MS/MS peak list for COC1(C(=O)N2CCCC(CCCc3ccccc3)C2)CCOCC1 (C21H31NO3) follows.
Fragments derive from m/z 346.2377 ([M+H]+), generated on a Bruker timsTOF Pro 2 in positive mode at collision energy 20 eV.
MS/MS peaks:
115.0761 [7] / 204.1757 [12] / 216.1756 [28] / 284.2014 [98] / 286.2166 [2] / 314.2120 [100] / 346.2388 [28]
